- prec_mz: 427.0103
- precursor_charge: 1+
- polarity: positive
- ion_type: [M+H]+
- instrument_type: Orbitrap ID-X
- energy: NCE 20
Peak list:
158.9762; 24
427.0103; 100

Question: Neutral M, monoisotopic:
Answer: 426.0030
Question: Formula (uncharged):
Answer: C18H16Cl2N2O2S2
Question: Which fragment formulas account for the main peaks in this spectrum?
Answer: 158.9762 C7H5Cl2+
Question: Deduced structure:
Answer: c1(N2C(SCc3c(Cl)cccc3Cl)=NC3CS(=O)(=O)CC32)ccccc1
